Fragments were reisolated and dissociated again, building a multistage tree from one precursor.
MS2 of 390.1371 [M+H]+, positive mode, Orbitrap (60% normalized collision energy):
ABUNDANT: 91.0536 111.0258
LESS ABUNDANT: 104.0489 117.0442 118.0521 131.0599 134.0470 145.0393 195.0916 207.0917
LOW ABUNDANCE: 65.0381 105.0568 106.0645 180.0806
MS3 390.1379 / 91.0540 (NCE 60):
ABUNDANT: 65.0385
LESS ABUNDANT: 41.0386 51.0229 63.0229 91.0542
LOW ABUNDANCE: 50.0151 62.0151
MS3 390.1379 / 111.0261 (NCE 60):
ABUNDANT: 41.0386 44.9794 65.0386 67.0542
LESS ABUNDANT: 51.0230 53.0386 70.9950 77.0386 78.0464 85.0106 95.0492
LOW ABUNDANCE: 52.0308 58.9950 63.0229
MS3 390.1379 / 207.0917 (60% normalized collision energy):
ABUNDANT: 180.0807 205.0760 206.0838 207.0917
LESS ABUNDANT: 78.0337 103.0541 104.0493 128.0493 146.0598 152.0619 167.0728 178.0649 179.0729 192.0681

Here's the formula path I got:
C21H20N5OS+, minus C14H13N5OS gives C7H7+
C21H20N5OS+, minus C15H13N5O gives C6H7S+
Q: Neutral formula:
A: C21H19N5OS
Q: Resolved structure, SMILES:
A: O=C(NCCc1cccs1)c1nnn(Cc2ccccc2)c1-c1ccncc1
